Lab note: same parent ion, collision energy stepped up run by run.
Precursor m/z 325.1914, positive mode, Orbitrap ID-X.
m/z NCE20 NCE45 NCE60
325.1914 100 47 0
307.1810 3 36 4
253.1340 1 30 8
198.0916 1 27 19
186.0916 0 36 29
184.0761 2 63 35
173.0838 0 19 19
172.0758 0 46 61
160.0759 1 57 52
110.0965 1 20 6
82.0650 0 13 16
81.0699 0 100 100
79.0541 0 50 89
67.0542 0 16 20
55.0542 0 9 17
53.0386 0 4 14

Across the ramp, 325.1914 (C20H25N2O2+) is the base peak at the low end and 81.0699 (C6H9+) at the high end.
- Selected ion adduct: [M+H]+
- Interpreted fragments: 307.1810 C20H23N2O+; 253.1340 C16H17N2O+; 198.0916 C13H12NO+; 186.0916 C12H12NO+; 184.0761 C12H10NO+; 173.0838 C11H11NO+; 172.0758 C11H10NO+; 160.0759 C10H10NO+
- Formula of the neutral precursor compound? C20H24N2O2
- Classification: Alkaloids and derivatives > Cinchona alkaloids
- Output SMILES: N12CCC(CC1C(O)c1ccnc3ccc(OC)cc13)C(C=C)C2
